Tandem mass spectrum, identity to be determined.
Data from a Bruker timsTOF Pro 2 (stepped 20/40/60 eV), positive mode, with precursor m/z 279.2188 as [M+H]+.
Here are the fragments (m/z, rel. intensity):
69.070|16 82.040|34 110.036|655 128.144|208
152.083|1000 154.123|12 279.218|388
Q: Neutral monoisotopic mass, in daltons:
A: 278.2107
Q: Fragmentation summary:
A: 152.083 C7H10N3O+, 128.144 C8H18N+, 110.036 C4H4N3O+, 82.040 C3H4N3+
Q: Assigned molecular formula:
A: C15H26N4O
Q: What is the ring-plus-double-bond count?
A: 5
Q: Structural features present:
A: urea, piperidine, pyrazole
Q: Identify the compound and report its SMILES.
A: CCCn1cc(NC(=O)N2CCCCC2C(C)C)cn1
